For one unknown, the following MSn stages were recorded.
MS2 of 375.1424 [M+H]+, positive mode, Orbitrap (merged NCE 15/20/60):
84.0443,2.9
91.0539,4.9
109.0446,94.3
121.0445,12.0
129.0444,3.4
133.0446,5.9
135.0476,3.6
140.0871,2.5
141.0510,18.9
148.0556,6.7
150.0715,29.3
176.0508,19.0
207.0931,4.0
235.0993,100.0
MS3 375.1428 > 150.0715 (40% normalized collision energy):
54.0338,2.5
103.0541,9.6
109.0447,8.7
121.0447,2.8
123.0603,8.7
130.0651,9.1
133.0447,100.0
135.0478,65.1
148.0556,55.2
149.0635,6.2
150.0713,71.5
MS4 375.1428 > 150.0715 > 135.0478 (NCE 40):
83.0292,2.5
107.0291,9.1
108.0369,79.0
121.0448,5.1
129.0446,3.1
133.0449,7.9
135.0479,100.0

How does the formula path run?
C19H18F3N4O+ -(C10H9F2N3O)-> C9H9FN+ -(CH3)-> C8H6FN+
What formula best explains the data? C19H17F3N4O. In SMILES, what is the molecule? CC(c1ccc(F)c(F)c1)N(C)C(=O)c1cn(Cc2cccc(F)c2)nn1.
